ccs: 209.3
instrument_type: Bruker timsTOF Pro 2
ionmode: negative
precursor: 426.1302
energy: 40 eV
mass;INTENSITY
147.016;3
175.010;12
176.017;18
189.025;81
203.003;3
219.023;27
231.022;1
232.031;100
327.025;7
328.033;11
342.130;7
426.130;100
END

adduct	[M-H]-
neutral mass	427.1388
formula	C22H25N3O2S2
rdbe	12
groups	amide, tertiary amine, pyridine, piperidine, thiophene
smiles	CC1CCN(C(CNC(=O)c2ccc(-c3cccs3)[nH]c2=O)c2cccs2)CC1
